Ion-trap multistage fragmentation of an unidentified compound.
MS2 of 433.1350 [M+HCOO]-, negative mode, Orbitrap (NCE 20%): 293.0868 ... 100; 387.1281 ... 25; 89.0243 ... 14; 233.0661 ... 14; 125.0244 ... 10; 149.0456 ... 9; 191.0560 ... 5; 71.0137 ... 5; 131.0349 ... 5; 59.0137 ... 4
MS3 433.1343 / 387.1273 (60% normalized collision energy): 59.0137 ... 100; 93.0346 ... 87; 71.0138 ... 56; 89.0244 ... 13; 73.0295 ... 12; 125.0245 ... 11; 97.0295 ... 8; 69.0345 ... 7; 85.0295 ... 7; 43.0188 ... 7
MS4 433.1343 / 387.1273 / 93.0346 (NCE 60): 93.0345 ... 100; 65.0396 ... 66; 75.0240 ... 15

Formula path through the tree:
C18H25O12-, minus CH2O2 gives C17H23O10-, minus C11H18O9 gives C6H5O-
1. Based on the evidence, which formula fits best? C17H24O10
2. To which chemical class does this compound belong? Carbohydrates and carbohydrate conjugates
3. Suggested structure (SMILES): OCC1(O)COC(OCC2OC(Oc3ccccc3)C(O)C(O)C2O)C1O
